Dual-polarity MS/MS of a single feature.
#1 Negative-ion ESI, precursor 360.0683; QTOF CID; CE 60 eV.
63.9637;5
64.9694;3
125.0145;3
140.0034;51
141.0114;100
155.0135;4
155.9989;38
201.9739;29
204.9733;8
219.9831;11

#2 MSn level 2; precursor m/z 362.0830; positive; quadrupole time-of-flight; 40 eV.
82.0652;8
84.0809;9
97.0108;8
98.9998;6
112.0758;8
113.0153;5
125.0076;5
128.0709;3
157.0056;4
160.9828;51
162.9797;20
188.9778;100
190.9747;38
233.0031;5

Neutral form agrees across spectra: 361.0756 from 360.0683 as [M-H]-, 361.0757 from 362.0830 as [M+H]+.
- What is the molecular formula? C15H20ClNO5S
- Annotate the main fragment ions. from the [M+H]+ precursor, 188.9778 C7H6ClO2S+, 160.9828 C6H6ClOS+, 112.0758 C6H10NO+, 84.0809 C5H10N+, 82.0652 C5H8N+
- Give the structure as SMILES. CCOc1cc(C)c(Cl)cc1S(=O)(=O)N1CCC(C(=O)O)CC1
